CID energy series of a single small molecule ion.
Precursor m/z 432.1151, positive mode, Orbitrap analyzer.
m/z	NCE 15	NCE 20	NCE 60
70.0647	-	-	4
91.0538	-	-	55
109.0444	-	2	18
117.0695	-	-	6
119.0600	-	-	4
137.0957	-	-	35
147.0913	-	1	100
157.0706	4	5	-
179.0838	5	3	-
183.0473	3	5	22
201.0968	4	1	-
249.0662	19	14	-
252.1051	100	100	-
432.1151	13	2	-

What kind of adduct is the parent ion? [M+H]+. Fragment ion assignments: 252.1051 C13H18NO2S+, 183.0473 C9H11O2S+, 91.0538 C7H7+. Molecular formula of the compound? C21H22ClN3O3S. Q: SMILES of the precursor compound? CCCc1ccc(S(=O)(=O)N2CCCC2c2nc(-c3ccc(Cl)cc3)no2)cc1. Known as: 3-(4-CHLOROPHENYL)-5-[1-(4-PROPYLBENZENESULFONYL)PYRROLIDIN-2-YL]-1,2,4-OXADIAZOLE.
